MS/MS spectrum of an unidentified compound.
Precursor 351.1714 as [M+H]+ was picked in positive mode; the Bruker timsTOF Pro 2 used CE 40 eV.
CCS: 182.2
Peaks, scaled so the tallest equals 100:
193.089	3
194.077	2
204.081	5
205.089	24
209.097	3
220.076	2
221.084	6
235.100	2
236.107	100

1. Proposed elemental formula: C21H22N2O3
2. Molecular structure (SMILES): COc1ccc(-c2[nH]c3ccccc3c2CCC(=O)N2CCCO2)cc1
